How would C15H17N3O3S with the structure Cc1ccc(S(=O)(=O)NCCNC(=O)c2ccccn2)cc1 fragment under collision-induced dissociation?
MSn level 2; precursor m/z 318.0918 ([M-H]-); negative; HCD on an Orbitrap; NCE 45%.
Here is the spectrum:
high, > 30 %:
170.027 [C7H8NO2S-]
mid, 5–30 %:
41.998 [CNO-]	106.066	121.040 [C6H5N2O-]
low, ≤ 5 %:
107.050
